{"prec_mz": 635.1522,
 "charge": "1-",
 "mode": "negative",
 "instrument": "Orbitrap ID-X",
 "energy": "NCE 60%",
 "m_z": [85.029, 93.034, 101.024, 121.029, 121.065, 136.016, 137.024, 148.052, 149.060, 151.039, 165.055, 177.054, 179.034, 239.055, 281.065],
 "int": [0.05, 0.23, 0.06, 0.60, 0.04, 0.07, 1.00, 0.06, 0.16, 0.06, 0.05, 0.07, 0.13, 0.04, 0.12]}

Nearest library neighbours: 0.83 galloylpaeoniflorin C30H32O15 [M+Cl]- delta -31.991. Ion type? [M+Cl]-. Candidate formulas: C19H33F4N4O11P (+1.4 ppm), C30H32O13 (-2.5 ppm), C17H37Cl2F2N10O3PS (-4.3 ppm); 424 CHNOPSFCl formulas within 5 ppm. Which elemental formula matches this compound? C30H32O13. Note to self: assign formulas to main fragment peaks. 137.024 C7H5O3-; 121.029 C7H5O2-; 93.034 C6H5O-. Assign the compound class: Prenol lipids. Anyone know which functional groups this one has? ester, phenol, alcohol, glycoside, benzene ring. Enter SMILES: CC12CC3(O)OC(O1)C1(COC(=O)c4ccccc4)C3CC21OC1OC(COC(=O)c2ccc(O)cc2)C(O)C(O)C1O. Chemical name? mudanpioside C. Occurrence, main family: Paeoniaceae.
